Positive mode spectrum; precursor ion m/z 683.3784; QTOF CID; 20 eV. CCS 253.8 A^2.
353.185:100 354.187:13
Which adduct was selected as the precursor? [2M+Na]+
Formula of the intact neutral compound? C19H26N2O3
